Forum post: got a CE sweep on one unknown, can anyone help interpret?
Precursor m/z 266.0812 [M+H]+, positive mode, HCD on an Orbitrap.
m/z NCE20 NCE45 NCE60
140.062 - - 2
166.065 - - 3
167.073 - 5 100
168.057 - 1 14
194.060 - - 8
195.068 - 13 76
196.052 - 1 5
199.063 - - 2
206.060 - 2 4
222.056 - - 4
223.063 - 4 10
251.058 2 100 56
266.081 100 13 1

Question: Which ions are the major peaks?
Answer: 251.058 C15H9NO3+; 195.068 C13H9NO+
Question: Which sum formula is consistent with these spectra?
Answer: C16H11NO3
Question: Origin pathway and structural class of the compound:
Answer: Alkaloids; Tyrosine alkaloids
Question: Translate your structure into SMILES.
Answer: c1ccc2c(c1)cc1c3c(cc(OC)c(O)c32)C(=O)N1
Question: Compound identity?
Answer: Piperolactam A
Question: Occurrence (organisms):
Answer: Piper longum, Houttuynia cordata, among others
